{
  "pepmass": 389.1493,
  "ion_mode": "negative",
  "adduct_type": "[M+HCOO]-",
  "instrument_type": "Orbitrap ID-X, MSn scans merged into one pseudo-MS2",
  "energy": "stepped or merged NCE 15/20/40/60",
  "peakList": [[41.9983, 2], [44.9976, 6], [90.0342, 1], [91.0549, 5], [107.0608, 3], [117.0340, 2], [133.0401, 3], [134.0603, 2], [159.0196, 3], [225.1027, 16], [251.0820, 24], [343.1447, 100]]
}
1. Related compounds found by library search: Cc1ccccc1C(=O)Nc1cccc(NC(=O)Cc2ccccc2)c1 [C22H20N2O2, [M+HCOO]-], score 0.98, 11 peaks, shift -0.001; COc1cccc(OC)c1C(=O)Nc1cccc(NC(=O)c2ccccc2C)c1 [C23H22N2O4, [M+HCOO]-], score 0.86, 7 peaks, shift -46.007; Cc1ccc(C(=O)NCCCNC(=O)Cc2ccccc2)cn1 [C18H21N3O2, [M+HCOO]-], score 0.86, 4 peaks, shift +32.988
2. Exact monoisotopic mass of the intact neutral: 344.1525
3. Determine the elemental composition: C22H20N2O2
4. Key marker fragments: 41.9983 = cyanate
5. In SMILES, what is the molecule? Cc1ccc(NC(=O)c2cccc(NC(=O)Cc3ccccc3)c2)cc1
